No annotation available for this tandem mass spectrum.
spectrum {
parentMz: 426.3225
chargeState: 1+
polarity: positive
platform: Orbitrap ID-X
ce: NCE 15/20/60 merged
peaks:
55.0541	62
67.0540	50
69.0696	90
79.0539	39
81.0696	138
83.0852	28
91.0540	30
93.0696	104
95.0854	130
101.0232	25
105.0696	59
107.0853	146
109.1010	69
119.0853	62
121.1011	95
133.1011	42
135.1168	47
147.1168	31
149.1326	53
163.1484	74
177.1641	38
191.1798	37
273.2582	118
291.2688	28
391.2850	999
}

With [M+NH4]+ as the ion type, we get M = 426.3225 - 18.0338 = 408.2887.
Formula: C24H40O5, +2.7 ppm, RDBE 5 (one of 14 candidates at 5 ppm).
Fragment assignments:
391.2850 C24H39O4+, loss of H5NO
273.2582 C20H33+, loss of C4H11NO5
107.0853 C8H11+, loss of C16H33NO5
95.0854 C7H11+, loss of C17H33NO5
81.0696 C6H9+, loss of C18H35NO5
Pieces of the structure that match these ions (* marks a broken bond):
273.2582 *CCC(C)CCC1C(=C)CCC2C(C)(C)C(*)CCC12C
Superclass/class: Lipids and lipid-like molecules > Prenol lipids > Diterpenoids
These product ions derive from C1CC2C(C)(C)C(O)CCC2(C)C(CCC(C)CCOC(=O)CCC(=O)O)C1=C, molecular formula C24H40O5.
